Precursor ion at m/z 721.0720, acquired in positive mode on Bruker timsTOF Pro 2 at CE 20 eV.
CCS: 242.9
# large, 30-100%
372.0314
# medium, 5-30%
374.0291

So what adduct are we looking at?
[2M+Na]+
Which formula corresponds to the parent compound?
C14H14F3NO2S2
